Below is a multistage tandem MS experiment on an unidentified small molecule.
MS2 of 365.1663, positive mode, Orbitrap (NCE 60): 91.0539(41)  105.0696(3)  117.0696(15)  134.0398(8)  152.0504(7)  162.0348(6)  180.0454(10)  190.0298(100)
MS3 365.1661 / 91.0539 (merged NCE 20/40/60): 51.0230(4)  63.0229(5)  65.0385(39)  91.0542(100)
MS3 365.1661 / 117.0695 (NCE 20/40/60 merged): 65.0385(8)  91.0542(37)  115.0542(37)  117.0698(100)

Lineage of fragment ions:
C22H22FN2O2+, minus C15H15FN2O2 gives C7H7+
C22H22FN2O2+, minus C13H13FN2O2 gives C9H9+
1. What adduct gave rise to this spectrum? [M+H]+
2. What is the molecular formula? C22H21FN2O2
3. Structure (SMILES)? CC1C(Cc2ccccc2)CCN1C(=O)c1cc(F)c2[nH]c(=O)ccc2c1
